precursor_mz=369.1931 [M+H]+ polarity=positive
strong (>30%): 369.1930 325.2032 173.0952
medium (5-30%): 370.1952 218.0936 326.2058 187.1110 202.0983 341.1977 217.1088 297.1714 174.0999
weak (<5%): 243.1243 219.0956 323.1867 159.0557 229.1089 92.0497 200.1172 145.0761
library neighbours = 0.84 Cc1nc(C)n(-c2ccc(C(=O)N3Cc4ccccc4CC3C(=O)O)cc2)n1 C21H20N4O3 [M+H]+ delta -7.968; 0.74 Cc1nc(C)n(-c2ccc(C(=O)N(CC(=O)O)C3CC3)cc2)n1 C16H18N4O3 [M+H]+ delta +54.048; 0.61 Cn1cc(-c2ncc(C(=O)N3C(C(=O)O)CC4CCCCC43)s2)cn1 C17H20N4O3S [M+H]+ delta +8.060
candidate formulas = C20H24N4O3 (+2.7 ppm), C14H25N8O2P (+5.5 ppm), C14H29FN4O4S (-9.6 ppm), C19H29ClF4 (-9.7 ppm); 58 CHNOPSFCl formulas within 10 ppm
formula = C20H24N4O3
fragments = 341.1977 C19H25N4O2+, 325.2032 C19H25N4O+, 297.1714 C17H21N4O+, 217.1088 C11H13N4O+, 202.0983 C11H12N3O+
neutral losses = CO (carbon monoxide) to 341.1977, CO2 (carbon dioxide) to 325.2032
rdbe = 11
smiles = Cc1nc(C)n(-c2ccc(C(=O)N3C(C(=O)O)CC4CCCCC43)cc2)n1
instrument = Bruker timsTOF Pro 2
collision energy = 20/40/60 eV combined
ccs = 199.7
